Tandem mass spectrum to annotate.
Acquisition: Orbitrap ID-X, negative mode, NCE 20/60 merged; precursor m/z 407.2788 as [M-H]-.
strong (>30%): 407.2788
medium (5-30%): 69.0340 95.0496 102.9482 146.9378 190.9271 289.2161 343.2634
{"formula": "C24H40O5", "smiles": "CC(CCC(=O)O)C1CCC2C3C(O)CC4CC(O)CCC4(C)C3CC(O)C12C", "name": "cholic acid"}
